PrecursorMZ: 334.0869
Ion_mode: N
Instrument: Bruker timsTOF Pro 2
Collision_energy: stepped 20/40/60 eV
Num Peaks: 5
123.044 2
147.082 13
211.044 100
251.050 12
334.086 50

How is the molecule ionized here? [M-H]-. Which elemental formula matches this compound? C15H17N3O4S. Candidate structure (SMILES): CC1(C)Cc2cc(S(=O)(=O)Nc3noc(C4CC4)n3)ccc2O1.
